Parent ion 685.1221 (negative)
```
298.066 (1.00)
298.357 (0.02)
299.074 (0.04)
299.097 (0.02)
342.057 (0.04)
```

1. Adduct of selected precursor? [2M-H]-
2. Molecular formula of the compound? C15H18ClNO4S
3. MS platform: Bruker timsTOF Pro 2
4. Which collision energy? 60 eV
5. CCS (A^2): 243.7
